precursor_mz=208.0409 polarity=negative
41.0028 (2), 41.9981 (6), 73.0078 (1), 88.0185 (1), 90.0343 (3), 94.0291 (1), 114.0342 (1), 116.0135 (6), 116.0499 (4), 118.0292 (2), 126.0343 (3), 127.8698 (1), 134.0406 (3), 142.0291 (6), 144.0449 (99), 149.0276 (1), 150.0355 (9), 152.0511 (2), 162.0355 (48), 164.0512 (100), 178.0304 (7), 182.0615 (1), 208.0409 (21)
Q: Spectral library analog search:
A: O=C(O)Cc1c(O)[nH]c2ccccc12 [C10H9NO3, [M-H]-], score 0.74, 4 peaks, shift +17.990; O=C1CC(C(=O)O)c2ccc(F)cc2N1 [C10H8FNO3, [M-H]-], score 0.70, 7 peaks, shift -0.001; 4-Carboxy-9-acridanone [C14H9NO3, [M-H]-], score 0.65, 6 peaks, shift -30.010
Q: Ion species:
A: [M-H]-
Q: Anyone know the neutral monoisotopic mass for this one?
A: 209.0488
Q: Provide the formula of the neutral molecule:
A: C10H8FNO3
Q: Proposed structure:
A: N1C(=O)CCc2cc(C(=O)O)c(F)cc21
Q: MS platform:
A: Orbitrap ID-X
Q: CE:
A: merged NCE 20/30/60
